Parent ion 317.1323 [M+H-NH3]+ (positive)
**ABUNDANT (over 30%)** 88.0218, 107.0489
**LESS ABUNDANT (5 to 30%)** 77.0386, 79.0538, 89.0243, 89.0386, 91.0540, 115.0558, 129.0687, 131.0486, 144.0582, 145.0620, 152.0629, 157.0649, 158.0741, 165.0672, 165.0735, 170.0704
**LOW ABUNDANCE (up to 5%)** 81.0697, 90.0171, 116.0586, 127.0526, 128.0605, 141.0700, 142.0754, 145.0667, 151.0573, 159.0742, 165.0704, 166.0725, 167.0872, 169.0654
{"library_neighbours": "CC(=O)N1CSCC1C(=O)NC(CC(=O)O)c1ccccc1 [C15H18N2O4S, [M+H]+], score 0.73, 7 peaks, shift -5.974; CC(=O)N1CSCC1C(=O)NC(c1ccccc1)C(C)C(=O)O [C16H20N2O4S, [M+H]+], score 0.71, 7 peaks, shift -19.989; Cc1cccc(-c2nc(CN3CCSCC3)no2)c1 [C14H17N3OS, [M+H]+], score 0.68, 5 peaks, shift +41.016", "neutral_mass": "333.1511", "formula": "C17H23N3O2S", "fragments": "157.0649 C11H9O+; 107.0489 C7H7O+; 88.0218 C3H6NS+", "smiles": "O=C(C1CSCN1)N1CCC2(CC1)CC(N)c1ccccc1O2", "instrument": "Bruker timsTOF Pro 2", "collision_energy": "60 eV", "ccs": "178.6"}
